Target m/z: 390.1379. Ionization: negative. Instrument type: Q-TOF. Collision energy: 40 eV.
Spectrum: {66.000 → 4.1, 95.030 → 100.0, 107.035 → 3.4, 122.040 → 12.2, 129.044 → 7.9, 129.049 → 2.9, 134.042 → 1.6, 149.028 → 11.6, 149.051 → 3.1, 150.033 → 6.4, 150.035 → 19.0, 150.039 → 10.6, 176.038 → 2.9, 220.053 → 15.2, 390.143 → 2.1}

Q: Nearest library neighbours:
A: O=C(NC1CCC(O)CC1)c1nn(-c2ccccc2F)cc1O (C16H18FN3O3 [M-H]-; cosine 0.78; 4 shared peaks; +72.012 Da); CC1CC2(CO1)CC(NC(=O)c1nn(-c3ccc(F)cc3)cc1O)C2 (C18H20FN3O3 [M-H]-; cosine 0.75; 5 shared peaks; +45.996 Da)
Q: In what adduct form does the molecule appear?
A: [M-H]-
Q: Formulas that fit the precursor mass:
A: C21H18FN5O2 (+1.8 ppm), C12H26FN3O8S (+6.9 ppm), C16H16F3N9 (-7.4 ppm), C13H25F3N3O5P (-8.2 ppm); 112 CHNOPSFCl formulas within 10 ppm
Q: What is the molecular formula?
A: C21H18FN5O2
Q: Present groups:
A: amide, benzene ring, pyrazole, aryl fluoride
Q: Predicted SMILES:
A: O=C(NCCc1ccn(-c2ccccc2)n1)c1nn(-c2ccc(F)cc2)cc1O
